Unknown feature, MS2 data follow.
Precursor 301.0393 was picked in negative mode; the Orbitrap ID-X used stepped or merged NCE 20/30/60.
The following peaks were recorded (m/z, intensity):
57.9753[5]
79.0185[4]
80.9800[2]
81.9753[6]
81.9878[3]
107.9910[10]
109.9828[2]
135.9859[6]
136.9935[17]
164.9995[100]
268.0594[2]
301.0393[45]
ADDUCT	[M-H]-
FORMULA	C13H10N4O3S
GROUPS	nitro; thioether; benzene ring; furan
SMILES	O=[N+]([O-])c1ccc(CSc2n[nH]c(-c3ccco3)n2)cc1
